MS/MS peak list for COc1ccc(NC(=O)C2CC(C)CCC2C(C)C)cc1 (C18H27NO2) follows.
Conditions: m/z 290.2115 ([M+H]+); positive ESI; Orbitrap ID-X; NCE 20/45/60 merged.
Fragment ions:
41.0386 2 C3H5+
55.0541 34 C4H7+
57.0697 15 C4H9+
69.0697 13 C5H9+
81.0696 3 C6H9+
83.0853 58 C6H11+
92.0493 2 C6H6N+
93.0571 3 C6H7N+
97.1010 8 C7H13+
124.0755 21 C7H10NO+
290.2119 100 C18H28NO2+
